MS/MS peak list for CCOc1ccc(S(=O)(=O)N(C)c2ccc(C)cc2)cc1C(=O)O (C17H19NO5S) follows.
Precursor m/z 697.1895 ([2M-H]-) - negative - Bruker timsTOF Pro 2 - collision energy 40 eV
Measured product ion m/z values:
strong (>30%): 185.0263 260.0760
medium (5-30%): 139.9949 168.9936 168.9973 186.0339
